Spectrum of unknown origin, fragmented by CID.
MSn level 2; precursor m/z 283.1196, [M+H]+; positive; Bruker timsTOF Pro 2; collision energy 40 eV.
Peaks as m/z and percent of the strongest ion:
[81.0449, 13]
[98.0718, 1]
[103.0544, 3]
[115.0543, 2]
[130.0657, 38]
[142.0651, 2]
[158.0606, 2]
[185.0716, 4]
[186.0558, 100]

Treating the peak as [M+H]+ leaves a neutral of 283.1196 - 1.0073 = 282.1123 Da.
Of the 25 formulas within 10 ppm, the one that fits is C15H14N4O2 (+2.3 ppm, RDBE 11).
Identify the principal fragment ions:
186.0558 C11H8NO2+, loss of C4H7N3
185.0716 C11H9N2O+, loss of C4H6N2O
130.0657 C9H8N+, loss of C6H7N3O2
81.0449 C4H5N2+, loss of C11H10N2O2
Bond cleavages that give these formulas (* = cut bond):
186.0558 *C(=O)c1c(O)nc2ccccc2c1C
185.0716 *NC(=O)c1c(*)nc2ccccc2c1C
81.0449 *Cc1ncc[nH]1
Hence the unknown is Cc1c(C(=O)NCc2ncc[nH]2)c(O)nc2ccccc12, corresponding to C15H14N4O2.
